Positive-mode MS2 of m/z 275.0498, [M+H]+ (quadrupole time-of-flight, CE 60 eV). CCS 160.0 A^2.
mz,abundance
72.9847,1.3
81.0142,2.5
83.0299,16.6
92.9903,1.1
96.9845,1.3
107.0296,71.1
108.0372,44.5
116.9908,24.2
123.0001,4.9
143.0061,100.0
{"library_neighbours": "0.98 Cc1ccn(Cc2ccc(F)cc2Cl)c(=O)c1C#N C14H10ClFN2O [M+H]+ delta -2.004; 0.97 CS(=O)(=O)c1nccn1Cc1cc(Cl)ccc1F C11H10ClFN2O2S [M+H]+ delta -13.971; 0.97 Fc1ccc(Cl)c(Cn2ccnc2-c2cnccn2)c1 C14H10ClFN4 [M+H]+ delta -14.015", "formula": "C13H8ClFN4", "precursor_ion": "C13H9ClFN4+", "fragments": "143.0061 C7H5ClF+; 123.0001 C7H4Cl+; 108.0372 C7H5F+; 107.0296 C7H4F+", "smiles": "N#Cc1cnn2ccn(Cc3cc(F)ccc3Cl)c12"}
